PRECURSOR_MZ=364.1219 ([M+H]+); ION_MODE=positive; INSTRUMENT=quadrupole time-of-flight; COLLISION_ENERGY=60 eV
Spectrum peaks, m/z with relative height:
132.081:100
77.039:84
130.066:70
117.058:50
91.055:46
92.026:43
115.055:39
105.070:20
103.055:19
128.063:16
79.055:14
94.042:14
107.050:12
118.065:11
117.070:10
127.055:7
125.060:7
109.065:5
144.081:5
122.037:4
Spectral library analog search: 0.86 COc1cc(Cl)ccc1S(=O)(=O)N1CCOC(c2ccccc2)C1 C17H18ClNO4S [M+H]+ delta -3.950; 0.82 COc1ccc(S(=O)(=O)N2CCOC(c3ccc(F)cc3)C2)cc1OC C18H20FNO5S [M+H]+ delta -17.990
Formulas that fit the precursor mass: C14H17F4N5S (+1.5 ppm), C18H21NO5S (+1.6 ppm), C13H19F2N5O3S (-8.4 ppm), C13H25ClF2NO4P (-8.7 ppm); 94 CHNOPSFCl formulas within 10 ppm
Molecular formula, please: C18H21NO5S
What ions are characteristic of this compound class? 91.055 = benzyl/tropylium; 77.039 = phenyl
Structure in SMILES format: COc1ccc(OC)c(S(=O)(=O)N2CCOC(c3ccccc3)C2)c1
